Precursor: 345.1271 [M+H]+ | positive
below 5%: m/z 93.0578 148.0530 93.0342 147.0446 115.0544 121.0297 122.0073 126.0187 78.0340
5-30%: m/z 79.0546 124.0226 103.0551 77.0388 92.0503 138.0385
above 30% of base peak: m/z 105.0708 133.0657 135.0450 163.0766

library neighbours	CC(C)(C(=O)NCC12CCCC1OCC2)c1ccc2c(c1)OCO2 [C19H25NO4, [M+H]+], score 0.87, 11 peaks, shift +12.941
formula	C18H20N2O3S
fragments	163.0766 C10H11O2+, 133.0657 C9H9O+, 124.0226 C6H6NS+, 105.0708 C8H9+, 79.0546 C6H7+
rdbe	10
groups	amide; thioether; benzene ring; pyridine
smiles	CC(C)(NC(=O)CSCc1ccccn1)c1ccc2c(c1)OCO2
instrument	Bruker timsTOF Pro 2
collision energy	60 eV
ccs	174.5
